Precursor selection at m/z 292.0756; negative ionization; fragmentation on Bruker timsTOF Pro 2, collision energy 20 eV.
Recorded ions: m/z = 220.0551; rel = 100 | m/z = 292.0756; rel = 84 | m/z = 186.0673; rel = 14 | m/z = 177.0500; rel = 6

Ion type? [M-H]-
Which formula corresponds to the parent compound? C13H15N3O3S
Resolved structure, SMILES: Cc1cc(C(=O)NCCC(=O)O)c(C)n1-c1nccs1
